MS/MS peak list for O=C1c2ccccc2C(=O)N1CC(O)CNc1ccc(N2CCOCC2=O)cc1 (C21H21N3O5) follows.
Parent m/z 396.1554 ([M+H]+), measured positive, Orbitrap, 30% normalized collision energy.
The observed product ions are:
109.0651 2
119.0602 14 C7H7N2+
130.0651 4 C9H8N+
160.0394 7 C9H6NO2+
186.0551 6 C11H8NO2+
191.0817 2 C10H11N2O2+
204.0654 19 C11H10NO3+
205.0973 6 C11H13N2O2+
231.1128 100 C13H15N2O2+
243.0769 6 C13H11N2O3+
261.0875 5 C13H13N2O4+
378.1449 11 C21H20N3O4+
396.1555 13 C21H22N3O5+
